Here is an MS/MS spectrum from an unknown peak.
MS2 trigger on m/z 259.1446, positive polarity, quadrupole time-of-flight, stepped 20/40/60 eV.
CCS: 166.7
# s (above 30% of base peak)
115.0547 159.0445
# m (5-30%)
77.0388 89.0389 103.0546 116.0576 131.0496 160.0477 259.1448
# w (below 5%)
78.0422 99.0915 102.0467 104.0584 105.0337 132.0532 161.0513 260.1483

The [M+H]+ assignment implies a neutral mass of 259.1446 - 1.0073 = 258.1373 Da.
Mass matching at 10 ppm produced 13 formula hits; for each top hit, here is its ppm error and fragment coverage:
C8H18N8S -0.7 ppm, 13%
C7H20ClFN6O +0.8 ppm, 42%
C6H20FN6O2P +1.5 ppm, 82%
C15H18N2O2 +1.9 ppm, 88%
C8H15FN8O +7.9 ppm, 46%
Going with C15H18N2O2 here - most fragments fit it, +1.9 ppm off, RDBE 8.
Peak-by-peak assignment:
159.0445 C10H7O2+, loss of C5H12N2
131.0496 C9H7O+, loss of C6H12N2O
115.0547 C9H7+, loss of C6H12N2O2
103.0546 C8H7+, loss of C7H12N2O2
89.0389 C7H5+, loss of C8H14N2O2
77.0388 C6H5+, loss of C9H14N2O2; phenyl
Fragment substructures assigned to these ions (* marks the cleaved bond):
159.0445 *C(=O)C1=Cc2ccccc2OC1
131.0496 *C1=Cc2ccccc2OC1
77.0388 *c1ccccc1*
Best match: CN1CCN(C(=O)C2=Cc3ccccc3OC2)CC1 [C15H18N2O2]
